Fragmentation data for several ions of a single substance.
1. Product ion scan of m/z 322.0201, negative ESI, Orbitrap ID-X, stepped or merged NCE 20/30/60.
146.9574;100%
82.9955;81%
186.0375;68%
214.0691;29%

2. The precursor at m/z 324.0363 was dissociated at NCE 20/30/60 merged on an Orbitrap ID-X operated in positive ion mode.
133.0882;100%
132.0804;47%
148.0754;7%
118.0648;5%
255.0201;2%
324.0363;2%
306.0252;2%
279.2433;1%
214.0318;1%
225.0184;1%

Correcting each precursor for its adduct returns 323.0274 from 322.0201 as [M-H]-; 323.0290 from 324.0363 as [M+H]+.
{"formula": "C14H13NO4S2", "fragments": "from the [M+H]+ precursor, 133.0882 C9H11N+; 132.0804 C9H10N+; 118.0648 C8H8N+", "smiles": "O=C(O)c1sccc1S(=O)(=O)N1CCCc2ccccc21"}
